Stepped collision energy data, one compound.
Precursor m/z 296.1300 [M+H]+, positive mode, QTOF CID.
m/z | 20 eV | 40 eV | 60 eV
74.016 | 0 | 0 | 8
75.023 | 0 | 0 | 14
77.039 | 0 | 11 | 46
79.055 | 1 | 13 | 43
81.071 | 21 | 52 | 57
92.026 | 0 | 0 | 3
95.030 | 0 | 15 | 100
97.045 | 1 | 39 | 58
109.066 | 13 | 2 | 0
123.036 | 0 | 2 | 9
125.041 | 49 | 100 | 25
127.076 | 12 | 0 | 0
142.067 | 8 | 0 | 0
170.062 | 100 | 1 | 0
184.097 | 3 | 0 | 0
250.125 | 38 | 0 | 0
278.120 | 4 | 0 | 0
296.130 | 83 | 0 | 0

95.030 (C6H4F+) becomes the base peak at high energy, while 170.062 (C8H9FNO2+) holds that role at low energy.
What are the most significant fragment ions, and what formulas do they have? 250.125 C14H17FNO2+; 170.062 C8H9FNO2+; 127.076 C7H11O2+; 125.041 C7H6FO+; 97.045 C6H6F+; 95.030 C6H4F+; 81.071 C6H9+; 77.039 C6H5+
Molecular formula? C15H18FNO4
Please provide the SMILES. O=C(COc1ccccc1F)NC1CCC(C(=O)O)CC1
